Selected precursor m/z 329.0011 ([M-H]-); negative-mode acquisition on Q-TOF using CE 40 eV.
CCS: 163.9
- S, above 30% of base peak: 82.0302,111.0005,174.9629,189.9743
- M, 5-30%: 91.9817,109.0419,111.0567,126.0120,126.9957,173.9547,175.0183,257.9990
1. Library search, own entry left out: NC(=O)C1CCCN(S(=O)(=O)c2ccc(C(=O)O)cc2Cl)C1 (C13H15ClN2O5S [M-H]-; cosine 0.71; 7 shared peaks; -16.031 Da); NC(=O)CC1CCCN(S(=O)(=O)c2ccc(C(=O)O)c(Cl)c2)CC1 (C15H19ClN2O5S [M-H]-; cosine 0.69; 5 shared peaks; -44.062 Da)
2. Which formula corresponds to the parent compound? C12H11ClN2O5S
3. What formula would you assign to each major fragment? 189.9743 C6H5ClNO2S-; 174.9629 C6H4ClO2S-; 82.0302 C4H4NO-
4. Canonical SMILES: Cc1cc(CNS(=O)(=O)c2cc(Cl)cc(C(=O)O)c2)no1
5. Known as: 3-chloro-5-{[(5-methyl-1,2-oxazol-3-yl)methyl]sulfamoyl}benzoic acid
